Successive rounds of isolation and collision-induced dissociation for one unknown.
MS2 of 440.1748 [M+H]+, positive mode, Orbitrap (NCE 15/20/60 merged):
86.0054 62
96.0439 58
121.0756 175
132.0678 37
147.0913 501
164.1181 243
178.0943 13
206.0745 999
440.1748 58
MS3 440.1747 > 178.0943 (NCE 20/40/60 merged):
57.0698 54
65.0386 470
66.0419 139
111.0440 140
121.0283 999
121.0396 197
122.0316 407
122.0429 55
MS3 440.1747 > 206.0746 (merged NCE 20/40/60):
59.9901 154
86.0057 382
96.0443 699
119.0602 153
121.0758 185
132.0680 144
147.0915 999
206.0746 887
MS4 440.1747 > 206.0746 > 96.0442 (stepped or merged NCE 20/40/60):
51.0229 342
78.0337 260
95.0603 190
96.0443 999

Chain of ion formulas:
C22H26N5O3S+ -(C12H14N2O3)-> C10H12N3S+
What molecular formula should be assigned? C22H25N5O3S. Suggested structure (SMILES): CCOC(=O)c1[nH]c2ccc(OC)cc2c1NC(=S)N1CCN(c2ccccn2)CC1. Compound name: ETHYL 5-METHOXY-3-{[4-(PYRIDIN-2-YL)PIPERAZINE-1-CARBOTHIOYL]AMINO}-1H-INDOLE-2-CARBOXYLATE.
